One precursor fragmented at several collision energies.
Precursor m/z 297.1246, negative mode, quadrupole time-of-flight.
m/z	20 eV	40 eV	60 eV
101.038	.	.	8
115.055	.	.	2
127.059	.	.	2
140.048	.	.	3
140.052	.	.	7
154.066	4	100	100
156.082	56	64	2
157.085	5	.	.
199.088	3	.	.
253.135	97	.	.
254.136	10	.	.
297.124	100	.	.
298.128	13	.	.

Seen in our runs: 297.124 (C17H17N2O3-) tops the low-energy scan, 154.066 (C11H8N-) tops the high-energy scan.
Precursor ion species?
[M-H]-
MS2 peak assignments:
253.135 C16H17N2O-; 156.082 C11H10N-; 154.066 C11H8N-
What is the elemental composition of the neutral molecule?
C17H18N2O3
Give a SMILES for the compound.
Cn1c(C(=O)N2CCC(C(=O)O)C2)ccc1-c1ccccc1
